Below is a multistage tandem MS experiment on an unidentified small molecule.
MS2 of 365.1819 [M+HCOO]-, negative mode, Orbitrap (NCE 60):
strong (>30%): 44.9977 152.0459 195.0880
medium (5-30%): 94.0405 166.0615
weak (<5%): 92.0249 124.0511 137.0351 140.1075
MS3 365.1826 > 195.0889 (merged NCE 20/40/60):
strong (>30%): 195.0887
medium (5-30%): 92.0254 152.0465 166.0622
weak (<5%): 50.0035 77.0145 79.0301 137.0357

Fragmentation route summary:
C17H25N4O5- -(C9H14O3)-> C8H11N4O2-
Question: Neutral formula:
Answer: C16H24N4O3
Question: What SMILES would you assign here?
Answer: COC(=O)c1nccc(NCCNC(=O)CC2CCCCC2)n1
